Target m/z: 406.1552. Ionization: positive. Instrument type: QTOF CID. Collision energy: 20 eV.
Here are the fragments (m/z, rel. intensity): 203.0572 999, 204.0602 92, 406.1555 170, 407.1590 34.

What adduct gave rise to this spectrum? [M+H]+. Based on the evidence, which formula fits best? C18H23N5O4S. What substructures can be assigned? amide; sulfone; pyrazole. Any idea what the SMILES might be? Cc1c(C(=O)N2CCS(=O)(=O)C3(CCCCC3)C2)cnn1-c1ccc(=O)[nH]n1.
